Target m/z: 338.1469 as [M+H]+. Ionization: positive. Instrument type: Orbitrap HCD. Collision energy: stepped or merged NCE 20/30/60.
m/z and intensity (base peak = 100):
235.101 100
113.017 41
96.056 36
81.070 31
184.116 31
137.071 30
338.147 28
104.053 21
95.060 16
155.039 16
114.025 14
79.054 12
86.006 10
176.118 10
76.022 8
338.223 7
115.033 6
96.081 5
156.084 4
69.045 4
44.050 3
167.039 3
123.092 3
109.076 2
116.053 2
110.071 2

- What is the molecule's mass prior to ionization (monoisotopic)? 337.1395
- Ion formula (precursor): C15H24N5S2+
- Assign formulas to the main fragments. 235.101 C11H15N4S+; 184.116 C10H18NS+; 155.039 C5H7N4S+; 104.053 C4H10NS+; 81.070 C6H9+
- Determine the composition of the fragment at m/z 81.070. C6H9+
- Neutral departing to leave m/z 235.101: C4H9NS
- So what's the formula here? C15H23N5S2
- Total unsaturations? 7
- Substructure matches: tertiary amine, aniline nitrogen, thioether, imidazole
- Give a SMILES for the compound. Cc1cn2nc(NCC3(N4CCSCC4)CCCC3)sc2n1
